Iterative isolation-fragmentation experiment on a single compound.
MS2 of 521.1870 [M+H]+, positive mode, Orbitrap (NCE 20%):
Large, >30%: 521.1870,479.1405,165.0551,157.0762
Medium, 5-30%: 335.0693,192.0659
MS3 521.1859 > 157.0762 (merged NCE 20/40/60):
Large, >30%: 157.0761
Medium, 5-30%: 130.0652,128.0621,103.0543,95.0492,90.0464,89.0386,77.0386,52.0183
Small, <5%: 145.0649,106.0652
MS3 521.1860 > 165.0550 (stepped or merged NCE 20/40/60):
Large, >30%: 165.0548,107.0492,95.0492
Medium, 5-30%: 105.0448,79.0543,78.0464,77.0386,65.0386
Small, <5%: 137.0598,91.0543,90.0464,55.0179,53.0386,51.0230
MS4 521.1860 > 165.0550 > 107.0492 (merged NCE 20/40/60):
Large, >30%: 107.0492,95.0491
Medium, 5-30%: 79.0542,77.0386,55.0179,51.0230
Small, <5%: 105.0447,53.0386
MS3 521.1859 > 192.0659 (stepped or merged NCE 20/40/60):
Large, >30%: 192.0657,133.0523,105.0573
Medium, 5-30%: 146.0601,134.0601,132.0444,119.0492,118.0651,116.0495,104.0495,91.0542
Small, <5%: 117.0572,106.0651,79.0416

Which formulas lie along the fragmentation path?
C27H29N4O5S+ -(C17H20N2O5S)-> C10H9N2+
C27H29N4O5S+ -(C18H20N4O2S)-> C9H9O3+ -(C2H2O2)-> C7H7O+
{"formula": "C27H28N4O5S", "class": "Azoles / Pyrazoles", "smiles": "c1cnn(-c2ccc(CN(Cc3cccc(OCC(=O)OC(C)C)c3)S(=O)(=O)c3cccnc3)cc2)c1", "name": "Taprenepag isopropyl"}
